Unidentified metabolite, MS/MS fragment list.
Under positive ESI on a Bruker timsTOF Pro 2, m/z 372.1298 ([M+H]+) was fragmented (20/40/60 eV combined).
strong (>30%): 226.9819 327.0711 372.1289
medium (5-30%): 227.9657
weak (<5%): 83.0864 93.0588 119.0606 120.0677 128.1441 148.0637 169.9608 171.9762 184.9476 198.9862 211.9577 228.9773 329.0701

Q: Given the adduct [M+H]+, what is the neutral mass? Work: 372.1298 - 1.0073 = 371.1225 Da.
Elemental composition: C16H26BrN3O2, +4.5 ppm, RDBE 5.
Major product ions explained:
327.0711 C14H20BrN2O2+, loss of dimethylamine or ethylamine (C2H7N)
227.9657 C8H7BrNO2+, loss of C8H20N2
226.9819 C8H8BrN2O+, loss of C8H19NO
211.9577 C7H5BrN2O+, loss of C9H22NO
169.9608 C6H5BrN+, loss of C10H22N2O2
148.0637 C8H8N2O+, loss of C8H19BrNO
119.0606 C7H7N2+, loss of C9H20BrNO2
Bond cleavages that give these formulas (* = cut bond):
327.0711 *CC(CC(C)C)NC(=O)c1cc(Br)c(C)n(C)c1=O
227.9657 *C(=O)c1cc(Br)c(C)n(C)c1=O
Annotation: Cc1c(Br)cc(C(=O)NC(CC(C)C)CN(C)C)c(=O)n1C, C16H26BrN3O2
